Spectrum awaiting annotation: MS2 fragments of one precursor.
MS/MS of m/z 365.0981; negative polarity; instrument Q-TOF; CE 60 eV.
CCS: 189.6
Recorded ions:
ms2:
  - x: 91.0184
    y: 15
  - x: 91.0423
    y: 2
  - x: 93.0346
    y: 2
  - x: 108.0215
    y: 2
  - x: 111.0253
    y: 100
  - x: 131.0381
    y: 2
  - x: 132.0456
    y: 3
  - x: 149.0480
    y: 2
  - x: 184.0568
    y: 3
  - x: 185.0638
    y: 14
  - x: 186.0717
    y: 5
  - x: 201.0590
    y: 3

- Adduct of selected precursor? [M-H]-
- Anyone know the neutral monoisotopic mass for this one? 366.1050
- Chemical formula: C17H19FN2O4S
- Sum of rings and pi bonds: 9
- Annotated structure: CC(C)NS(=O)(=O)c1ccc(NC(=O)COc2cccc(F)c2)cc1
